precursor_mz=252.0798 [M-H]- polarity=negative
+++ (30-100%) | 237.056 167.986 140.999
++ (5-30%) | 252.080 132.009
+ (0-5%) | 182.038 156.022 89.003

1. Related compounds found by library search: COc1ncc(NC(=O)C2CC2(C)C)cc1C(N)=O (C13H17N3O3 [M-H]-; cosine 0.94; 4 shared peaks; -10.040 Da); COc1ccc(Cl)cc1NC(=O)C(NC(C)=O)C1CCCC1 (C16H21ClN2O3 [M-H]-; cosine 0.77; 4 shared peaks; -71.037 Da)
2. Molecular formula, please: C13H16ClNO2
3. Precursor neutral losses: CH3 (a methyl radical) to 237.056
4. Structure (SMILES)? COc1ccc(NC(=O)C2CC2(C)C)cc1Cl
5. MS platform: Orbitrap ID-X, MSn scans merged into one pseudo-MS2
6. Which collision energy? NCE 20/30/40/60 merged
